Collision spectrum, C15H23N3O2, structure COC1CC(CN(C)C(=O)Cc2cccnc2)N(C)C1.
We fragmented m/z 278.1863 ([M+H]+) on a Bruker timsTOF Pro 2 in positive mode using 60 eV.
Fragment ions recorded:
mz	rel_int	ion
80.0503	39	C5H6N+
81.0579	34	C5H7N+
82.0655	29	C5H8N+
92.0499	100	C6H6N+
93.0589	17	C6H7N+
94.0655	46	C6H8N+
96.0814	41	C6H10N+
120.0449	83	C7H6NO+
